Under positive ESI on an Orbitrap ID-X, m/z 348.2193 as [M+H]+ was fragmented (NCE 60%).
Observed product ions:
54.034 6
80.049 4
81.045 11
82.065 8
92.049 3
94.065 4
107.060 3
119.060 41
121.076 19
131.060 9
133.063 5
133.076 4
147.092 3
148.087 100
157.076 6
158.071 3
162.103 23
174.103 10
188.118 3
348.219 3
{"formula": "C21H25N5", "groups": "aniline nitrogen; benzene ring; imidazole; pyrimidine", "smiles": "CC(C)(C)c1nc2ccccc2n1C1CN(c2ccnc(C3CC3)n2)C1"}
